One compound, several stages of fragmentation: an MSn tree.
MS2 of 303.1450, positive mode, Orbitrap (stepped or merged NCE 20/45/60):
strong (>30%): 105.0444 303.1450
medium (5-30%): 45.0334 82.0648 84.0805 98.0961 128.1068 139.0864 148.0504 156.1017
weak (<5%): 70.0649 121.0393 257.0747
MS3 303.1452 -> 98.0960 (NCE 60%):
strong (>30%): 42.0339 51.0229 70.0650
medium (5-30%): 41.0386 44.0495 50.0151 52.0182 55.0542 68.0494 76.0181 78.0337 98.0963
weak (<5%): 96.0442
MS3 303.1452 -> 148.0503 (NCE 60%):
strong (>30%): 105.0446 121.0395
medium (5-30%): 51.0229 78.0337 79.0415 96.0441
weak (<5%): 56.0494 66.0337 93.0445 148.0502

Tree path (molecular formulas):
C15H19N4O3+ -(C9H7N3O3)-> C6H12N+
C15H19N4O3+ -(C8H13NO2)-> C7H6N3O+
Give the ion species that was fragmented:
[M+H]+
MolecularFormula:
C15H18N4O3
Inferred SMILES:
c1(C2CCCCN2C(=O)COC)nc(-c2cccnc2)no1
Any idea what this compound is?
2-METHOXY-1-{2-[3-(PYRIDIN-3-YL)-1,2,4-OXADIAZOL-5-YL]PIPERIDIN-1-YL}ETHAN-1-ONE
